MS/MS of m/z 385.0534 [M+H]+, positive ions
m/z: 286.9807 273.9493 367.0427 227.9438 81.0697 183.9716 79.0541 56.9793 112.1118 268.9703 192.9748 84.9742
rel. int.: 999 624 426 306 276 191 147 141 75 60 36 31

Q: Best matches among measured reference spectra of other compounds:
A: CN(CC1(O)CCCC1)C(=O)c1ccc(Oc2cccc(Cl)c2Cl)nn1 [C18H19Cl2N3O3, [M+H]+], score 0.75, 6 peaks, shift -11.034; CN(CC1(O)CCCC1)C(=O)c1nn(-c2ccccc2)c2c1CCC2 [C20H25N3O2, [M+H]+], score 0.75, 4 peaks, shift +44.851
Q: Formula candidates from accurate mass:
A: C10H11F3N6O5S (-0.6 ppm), C22H10FN2O2P (-0.7 ppm), C16H18ClN2O3PS (-0.8 ppm), C17H18Cl2N2O2S (-1.3 ppm); 109 CHNOPSFCl formulas within 5 ppm
Q: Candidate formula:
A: C17H18Cl2N2O2S
Q: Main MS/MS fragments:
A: 367.0427 C17H17Cl2N2OS+; 286.9807 C11H9Cl2N2OS+; 227.9438 C9H4Cl2NS+
Q: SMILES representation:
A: O=C(c1csc(-c2ccc(Cl)cc2Cl)n1)N(C)CC1(O)CCCC1
Q: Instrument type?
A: Orbitrap ID-X
Q: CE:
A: NCE 15/20/60 merged
